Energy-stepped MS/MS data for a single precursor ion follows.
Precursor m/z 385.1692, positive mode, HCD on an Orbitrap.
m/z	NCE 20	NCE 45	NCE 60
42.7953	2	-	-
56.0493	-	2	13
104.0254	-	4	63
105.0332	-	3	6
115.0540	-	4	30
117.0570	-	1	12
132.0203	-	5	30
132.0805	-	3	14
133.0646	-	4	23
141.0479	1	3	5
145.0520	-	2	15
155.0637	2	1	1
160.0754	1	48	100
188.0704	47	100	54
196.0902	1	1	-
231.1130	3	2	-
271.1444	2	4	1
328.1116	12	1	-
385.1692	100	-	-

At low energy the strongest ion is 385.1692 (C20H25N4O2S+), but at high energy 160.0754 (C10H10NO+) outgrows it.
Precursor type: [M+H]+. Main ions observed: 328.1116 C17H18N3O2S+; 188.0704 C11H10NO2+; 160.0754 C10H10NO+; 145.0520 C9H7NO+; 132.0805 C9H10N+; 117.0570 C8H7N+; 56.0493 C3H6N+. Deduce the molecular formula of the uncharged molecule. C20H24N4O2S. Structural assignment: Cc1csc(N2CCN(C(=O)c3ccc(C(=O)NC4CC4)cc3)CC2C)n1.
